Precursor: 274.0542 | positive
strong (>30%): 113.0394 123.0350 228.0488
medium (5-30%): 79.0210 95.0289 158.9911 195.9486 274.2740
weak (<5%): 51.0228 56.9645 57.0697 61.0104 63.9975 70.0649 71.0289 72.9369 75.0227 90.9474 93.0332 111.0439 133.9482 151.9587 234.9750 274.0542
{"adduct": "[M+H]+", "candidate_formulas": "C11H12FNO4S (-0.7 ppm), C12H5F2N5O (+2.6 ppm), C8H10F3NO6 (+3.3 ppm), C12H13F2NS2 (+4.3 ppm); 15 CHNOPSFCl formulas within 5 ppm", "formula": "C11H12FNO4S", "diagnostic_ions": "70.0649 = pyrrolinium (proline/pyrrolidine immonium)", "smiles": "O=C(O)C1CCCN1S(=O)(=O)c1ccc(F)cc1", "instrument": "Orbitrap ID-X", "collision_energy": "merged NCE 15/20/60"}
